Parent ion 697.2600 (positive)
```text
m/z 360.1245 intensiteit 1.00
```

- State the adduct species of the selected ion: [2M+Na]+
- What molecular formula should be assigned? C15H17F2N5O2
- Instrument: Bruker timsTOF Pro 2
- CE: 20 eV
- Collision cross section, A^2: 242.3
